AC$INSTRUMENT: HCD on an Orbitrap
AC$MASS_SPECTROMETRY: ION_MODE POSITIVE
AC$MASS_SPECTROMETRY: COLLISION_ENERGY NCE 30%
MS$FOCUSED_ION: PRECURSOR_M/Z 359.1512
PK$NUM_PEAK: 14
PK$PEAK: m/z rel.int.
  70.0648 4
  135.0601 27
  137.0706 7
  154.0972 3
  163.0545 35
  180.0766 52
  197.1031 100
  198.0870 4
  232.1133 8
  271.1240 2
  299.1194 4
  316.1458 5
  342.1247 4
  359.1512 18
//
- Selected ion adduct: [M+H]+
- Uncharged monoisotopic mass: 358.1441
- The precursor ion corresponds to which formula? C18H20FN4O3+
- Key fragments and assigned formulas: 342.1247 C18H17FN3O3+, 232.1133 C14H15FNO+, 197.1031 C8H13N4O2+, 180.0766 C8H10N3O2+, 154.0972 C7H12N3O+, 135.0601 C9H8F+, 70.0648 C4H8N+
- What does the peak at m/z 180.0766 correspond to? C8H10N3O2+
- Are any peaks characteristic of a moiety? 70.0648 = pyrrolinium (proline/pyrrolidine immonium)
- Formula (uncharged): C18H19FN4O3
- RDBE: 11
- Translate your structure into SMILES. O=C(CC=Cc1ccccc1F)NC1CCN(c2cc(=O)[nH]c(=O)[nH]2)C1
- Structure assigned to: N-[(3S)-1-(2,6-dioxo-1,2,3,6-tetrahydropyrimidin-4-yl)pyrrolidin-3-yl]-4-(2-fluorophenyl)but-3-enamide
